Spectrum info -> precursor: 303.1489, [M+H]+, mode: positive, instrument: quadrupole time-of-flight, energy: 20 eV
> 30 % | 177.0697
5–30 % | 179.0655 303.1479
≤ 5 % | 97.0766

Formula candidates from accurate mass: C10H16F2N8O (+0.4 ppm), C12H22N4O3S (+1.2 ppm), C15H18F4N2 (+3.3 ppm), C10H21F3N4OS (+9.3 ppm); 31 CHNOPSFCl formulas within 10 ppm. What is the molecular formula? C12H22N4O3S. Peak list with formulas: 177.0697 C6H13N2O2S+. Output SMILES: CC(C)(C)c1nc(CN2CCN(S(C)(=O)=O)CC2)no1.
